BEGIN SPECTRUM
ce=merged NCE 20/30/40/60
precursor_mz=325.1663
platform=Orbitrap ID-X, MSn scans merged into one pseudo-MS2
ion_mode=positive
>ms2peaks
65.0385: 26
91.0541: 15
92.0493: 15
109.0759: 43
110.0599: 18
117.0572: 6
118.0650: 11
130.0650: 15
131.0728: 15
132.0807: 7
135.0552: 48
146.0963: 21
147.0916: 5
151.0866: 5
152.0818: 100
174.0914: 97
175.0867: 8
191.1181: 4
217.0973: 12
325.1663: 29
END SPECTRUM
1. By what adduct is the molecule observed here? [M+H]+
2. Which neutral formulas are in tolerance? C10H22ClFN8O (+0.3 ppm), C18H20N4O2 (+1.2 ppm), C10H21F5N4O2 (+1.7 ppm), C15H21FN4O3 (-2.3 ppm), C16H25N2O3P (-3.9 ppm); 16 CHNOPSFCl formulas within 5 ppm
3. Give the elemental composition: C18H20N4O2
4. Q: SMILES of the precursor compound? Cc1ccc(N2CC(NC(=O)Nc3cccc(C)n3)CC2=O)cc1
